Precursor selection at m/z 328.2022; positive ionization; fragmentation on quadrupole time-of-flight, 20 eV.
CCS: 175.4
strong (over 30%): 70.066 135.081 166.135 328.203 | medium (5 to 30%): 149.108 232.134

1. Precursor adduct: [M+H]+
2. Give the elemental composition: C19H25N3O2
3. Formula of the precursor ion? C19H26N3O2+
4. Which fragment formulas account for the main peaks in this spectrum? 232.134 C14H18NO2+, 166.135 C9H16N3+, 149.108 C9H13N2+, 135.081 C9H11O+, 70.066 C4H8N+
5. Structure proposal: COc1ccc(C)cc1CC(=O)N1CCCC1c1c(C)n[nH]c1C
